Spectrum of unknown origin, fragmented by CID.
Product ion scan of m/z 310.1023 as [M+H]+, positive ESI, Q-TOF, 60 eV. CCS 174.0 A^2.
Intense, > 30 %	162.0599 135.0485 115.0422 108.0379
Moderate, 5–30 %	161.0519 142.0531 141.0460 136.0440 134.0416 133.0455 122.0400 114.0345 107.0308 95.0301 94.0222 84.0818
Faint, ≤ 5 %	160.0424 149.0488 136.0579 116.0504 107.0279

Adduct [M+H]+ -> M = 310.1023 - 1.0073 = 309.0950 Da
Formula: C14H16FN3O2S, +1.0 ppm, RDBE 8 (one of 47 candidates at 10 ppm).
Fragment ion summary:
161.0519 C9H6FN2+, loss of C5H11NO2S
142.0531 C9H6N2+, loss of C5H11FNO2S
136.0440 C4H10NO2S+, loss of C10H7FN2
94.0222 C6H3F+, loss of C8H14N3O2S
84.0818 C5H10N+, loss of C9H7FN2O2S; tetrahydropyridinium (piperidine type)
Bond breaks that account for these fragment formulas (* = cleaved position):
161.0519 *c1ccc(-n2cccn2)c(F)c1
142.0531 *c1ccc(-n2cccn2)c(*)c1
94.0222 *c1ccc(*)c(F)c1
84.0818 *N1CCCCC1
ID: O=S(=O)(c1ccc(-n2cccn2)c(F)c1)N1CCCCC1  FORMULA: C14H16FN3O2S
